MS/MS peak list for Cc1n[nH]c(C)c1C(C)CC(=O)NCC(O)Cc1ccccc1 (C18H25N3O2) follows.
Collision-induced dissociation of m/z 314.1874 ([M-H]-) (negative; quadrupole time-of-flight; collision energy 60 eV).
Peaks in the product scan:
<pre>
91.056(7%) [C7H7-];
95.061(9%) [C5H7N2-];
121.077(100%) [C7H9N2-];
135.095(2%)
</pre>
CCS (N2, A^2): 175.3
